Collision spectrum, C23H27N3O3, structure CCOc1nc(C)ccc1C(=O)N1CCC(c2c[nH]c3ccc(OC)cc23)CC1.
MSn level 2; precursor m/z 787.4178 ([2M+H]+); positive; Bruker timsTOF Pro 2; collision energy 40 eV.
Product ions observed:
(394.2143; 1.00) "C23H28N3O3+"|(366.1831; 0.09) "C21H24N3O3+"|(164.0720; 0.24) "C9H10NO2+"
CCS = 290.5
